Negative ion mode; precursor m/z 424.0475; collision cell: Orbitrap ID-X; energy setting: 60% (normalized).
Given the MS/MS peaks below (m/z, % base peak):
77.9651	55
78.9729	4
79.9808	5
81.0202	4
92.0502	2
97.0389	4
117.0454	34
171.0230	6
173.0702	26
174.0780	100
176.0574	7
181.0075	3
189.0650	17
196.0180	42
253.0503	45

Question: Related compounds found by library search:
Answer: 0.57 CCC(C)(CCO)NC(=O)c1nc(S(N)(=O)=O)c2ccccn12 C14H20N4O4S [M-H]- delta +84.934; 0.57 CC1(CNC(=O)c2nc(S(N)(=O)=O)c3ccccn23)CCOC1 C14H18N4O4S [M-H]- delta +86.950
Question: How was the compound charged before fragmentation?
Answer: [M-H]-
Question: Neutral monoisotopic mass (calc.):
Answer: 425.0540
Question: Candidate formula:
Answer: C15H13F2N7O2S2
Question: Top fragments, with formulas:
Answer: 171.0230 C6H7N2O2S-; 79.9808 H2NO2S-; 77.9651 NO2S-
Question: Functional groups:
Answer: aniline nitrogen, sulfonamide, benzene ring, aryl fluoride
Question: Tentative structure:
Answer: Nc1nc(Nc2ccc(S(N)(=O)=O)cc2)nn1C(=S)Nc1c(F)cccc1F
Question: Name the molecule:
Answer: Cdk1/2 Inhibitor III
